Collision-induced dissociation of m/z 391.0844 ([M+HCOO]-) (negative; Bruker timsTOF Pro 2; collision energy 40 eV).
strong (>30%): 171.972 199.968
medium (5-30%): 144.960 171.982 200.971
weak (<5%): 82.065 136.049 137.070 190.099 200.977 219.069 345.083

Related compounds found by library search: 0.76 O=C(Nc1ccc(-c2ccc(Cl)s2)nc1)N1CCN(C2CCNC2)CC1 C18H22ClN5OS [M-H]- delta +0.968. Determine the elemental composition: C15H20Cl2N2O3. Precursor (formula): C16H21Cl2N2O5-. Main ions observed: 199.968 C8H4Cl2NO-; 171.972 C7H4Cl2N-; 144.960 C6H3Cl2-. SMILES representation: O=C(NCc1ccc(Cl)c(Cl)c1)N1CCCC(OCCO)C1. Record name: N-[(3,4-dichlorophenyl)methyl]-3-(2-hydroxyethoxy)piperidine-1-carboxamide.
